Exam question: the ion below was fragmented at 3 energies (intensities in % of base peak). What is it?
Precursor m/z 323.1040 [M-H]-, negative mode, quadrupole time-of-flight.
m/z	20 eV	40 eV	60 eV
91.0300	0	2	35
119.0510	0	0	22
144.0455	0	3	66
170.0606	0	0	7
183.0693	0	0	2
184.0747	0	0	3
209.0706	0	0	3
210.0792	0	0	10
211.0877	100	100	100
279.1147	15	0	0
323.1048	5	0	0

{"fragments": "279.1147 C17H15N2O2-, 211.0877 C13H11N2O-, 144.0455 C9H6NO-, 119.0510 C8H7O-, 91.0300 C5H3N2-", "formula": "C18H16N2O4", "name": "1-{[6-(2,3-dihydro-1-benzofuran-5-yl)pyridin-2-yl]carbamoyl}cyclopropane-1-carboxylic acid", "smiles": "O=C(O)C1(C(=O)Nc2cccc(-c3ccc4c(c3)CCO4)n2)CC1"}
